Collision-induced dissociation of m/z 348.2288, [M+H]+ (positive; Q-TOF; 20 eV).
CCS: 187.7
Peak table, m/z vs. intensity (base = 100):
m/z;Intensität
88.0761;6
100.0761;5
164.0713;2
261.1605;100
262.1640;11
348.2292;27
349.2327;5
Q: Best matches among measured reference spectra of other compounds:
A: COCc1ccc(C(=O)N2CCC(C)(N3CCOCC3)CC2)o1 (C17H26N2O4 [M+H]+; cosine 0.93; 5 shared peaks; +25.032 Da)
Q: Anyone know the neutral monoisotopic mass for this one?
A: 347.2209
Q: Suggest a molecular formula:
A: C19H29N3O3
Q: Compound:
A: 4-[4-methyl-4-(morpholin-4-yl)piperidine-1-carbonyl]-6-(propan-2-yl)pyridin-2-ol
Q: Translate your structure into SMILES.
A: CC(C)c1cc(C(=O)N2CCC(C)(N3CCOCC3)CC2)cc(O)n1
